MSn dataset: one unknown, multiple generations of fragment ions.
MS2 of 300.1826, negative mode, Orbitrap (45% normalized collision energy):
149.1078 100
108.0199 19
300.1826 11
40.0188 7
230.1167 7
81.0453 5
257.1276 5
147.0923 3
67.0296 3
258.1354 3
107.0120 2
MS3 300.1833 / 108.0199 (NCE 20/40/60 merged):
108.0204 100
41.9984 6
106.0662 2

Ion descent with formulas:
C16H22N5O-, minus C12H20N2 gives C4H2N3O-
What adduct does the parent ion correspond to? [M-H]-. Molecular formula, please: C16H23N5O. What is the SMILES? O=C(Nc1cnn(C(C)C)c1)c1cc(C2CCCCC2)[nH]n1. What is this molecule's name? 3-cyclohexyl-N-[1-(propan-2-yl)-1H-pyrazol-4-yl]-1H-pyrazole-5-carboxamide.
